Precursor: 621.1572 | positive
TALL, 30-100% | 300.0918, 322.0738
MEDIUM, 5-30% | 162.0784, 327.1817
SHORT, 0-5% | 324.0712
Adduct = [2M+Na]+
Neutral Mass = 299.0841
Formula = C14H13N5OS
Groups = amide, pyridine, thiophene
Smiles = O=C(CCc1ccsc1)Nc1nnc(-c2ccccn2)[nH]1
Instrument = Bruker timsTOF Pro 2
Collision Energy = 20/40/60 eV combined
Ccs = 237.5
